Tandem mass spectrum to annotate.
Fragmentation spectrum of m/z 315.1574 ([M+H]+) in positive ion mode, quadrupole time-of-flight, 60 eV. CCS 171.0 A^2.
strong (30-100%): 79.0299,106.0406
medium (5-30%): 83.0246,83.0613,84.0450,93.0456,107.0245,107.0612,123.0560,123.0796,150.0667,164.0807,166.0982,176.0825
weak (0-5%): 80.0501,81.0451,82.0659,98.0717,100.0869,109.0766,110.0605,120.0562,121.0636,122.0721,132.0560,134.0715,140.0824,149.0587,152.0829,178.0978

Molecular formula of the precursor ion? C15H19N6O2+. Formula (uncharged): C15H18N6O2. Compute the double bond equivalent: 10. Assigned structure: COc1cc(C)nc(N2CCN(C(=O)c3cnccn3)CC2)n1.
